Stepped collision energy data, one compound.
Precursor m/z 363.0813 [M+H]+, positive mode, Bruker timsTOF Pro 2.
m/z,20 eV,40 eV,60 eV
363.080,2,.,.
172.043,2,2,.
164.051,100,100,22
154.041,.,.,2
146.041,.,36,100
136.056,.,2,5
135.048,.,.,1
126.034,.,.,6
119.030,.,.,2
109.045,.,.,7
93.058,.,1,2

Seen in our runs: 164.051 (C9H7FNO+) tops the low-energy scan, 146.041 (C9H5FN+) tops the high-energy scan.
FRAGMENTS: 164.051 C9H7FNO+, 146.041 C9H5FN+
FORMULA: C17H15FN2O4S
SMILES: CS(=O)(=O)c1ccccc1NC(=O)C1CC(=O)Nc2cc(F)ccc21
